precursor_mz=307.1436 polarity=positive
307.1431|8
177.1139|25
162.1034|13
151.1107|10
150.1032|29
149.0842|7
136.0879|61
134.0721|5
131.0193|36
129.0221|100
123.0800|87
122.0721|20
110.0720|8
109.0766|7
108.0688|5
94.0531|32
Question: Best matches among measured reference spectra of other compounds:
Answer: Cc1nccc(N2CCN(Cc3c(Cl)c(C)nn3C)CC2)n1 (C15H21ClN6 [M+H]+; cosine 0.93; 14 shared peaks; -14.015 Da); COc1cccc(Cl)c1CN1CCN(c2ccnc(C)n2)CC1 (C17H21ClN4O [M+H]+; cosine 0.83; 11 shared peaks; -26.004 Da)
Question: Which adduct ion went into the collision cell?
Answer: [M+H]+
Question: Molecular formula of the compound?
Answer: C14H19ClN6
Question: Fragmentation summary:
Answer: 129.0221 C5H6ClN2+, 123.0800 C6H9N3+, 94.0531 C5H6N2+
Question: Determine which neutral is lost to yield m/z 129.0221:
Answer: C9H14N4
Question: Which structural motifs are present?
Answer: tertiary amine, piperazine, pyrazole, pyrimidine, aryl chloride
Question: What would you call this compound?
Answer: 4-{4-[(4-chloro-1-methyl-1H-pyrazol-5-yl)methyl]piperazin-1-yl}-2-methylpyrimidine
Question: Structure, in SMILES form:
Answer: Cc1nccc(N2CCN(Cc3c(Cl)cnn3C)CC2)n1
Question: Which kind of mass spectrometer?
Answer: Bruker timsTOF Pro 2
Question: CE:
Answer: 40 eV
Question: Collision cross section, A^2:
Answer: 176.9
